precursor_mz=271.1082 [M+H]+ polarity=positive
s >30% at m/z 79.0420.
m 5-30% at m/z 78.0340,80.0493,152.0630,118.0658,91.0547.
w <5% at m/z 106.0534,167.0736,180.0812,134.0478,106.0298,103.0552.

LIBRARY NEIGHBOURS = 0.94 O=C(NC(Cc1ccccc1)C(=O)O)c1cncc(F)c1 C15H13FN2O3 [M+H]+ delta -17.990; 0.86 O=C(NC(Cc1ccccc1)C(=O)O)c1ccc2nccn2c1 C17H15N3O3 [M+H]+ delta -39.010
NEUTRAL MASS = 270.1004
FORMULA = C15H14N2O3
DIAGNOSTIC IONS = 91.0547 = benzyl/tropylium
GROUPS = carboxylic acid, amide, benzene ring, pyridine
NAME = 3-phenyl-2-[(pyridin-3-yl)formamido]propanoic acid
SMILES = O=C(NC(Cc1ccccc1)C(=O)O)c1cccnc1
INSTRUMENT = Bruker timsTOF Pro 2
COLLISION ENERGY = 60 eV
CCS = 166.7
